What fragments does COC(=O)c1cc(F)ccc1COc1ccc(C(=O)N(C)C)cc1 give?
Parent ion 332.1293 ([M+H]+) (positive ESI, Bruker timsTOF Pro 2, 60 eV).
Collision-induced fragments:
83.0306 0.13
93.0348 0.03
109.0461 1.00 C7H6F+
121.0296 0.09
137.0410 0.45 C8H6FO+
167.0511 0.12 C9H8FO2+
183.0616 0.02 C13H8F+
CCS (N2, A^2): 179.8
